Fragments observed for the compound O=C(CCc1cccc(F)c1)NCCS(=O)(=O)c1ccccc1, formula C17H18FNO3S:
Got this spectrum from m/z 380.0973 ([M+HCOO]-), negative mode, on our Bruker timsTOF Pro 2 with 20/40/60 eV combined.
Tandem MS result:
│ Peak m/z │ I │ annotation │
│ 63.962 │ 4 │ O2S- │
│ 77.039 │ 4 │ C6H5- │
│ 78.985 │ 2 │ CH3O2S- │
│ 141.001 │ 100 │ C6H5O2S- │
│ 155.016 │ 11 │ C7H7O2S- │
│ 166.067 │ 3 │ C9H9FNO- │
│ 242.100 │ 8 │  │
│ 334.092 │ 28 │ C17H17FNO3S- │
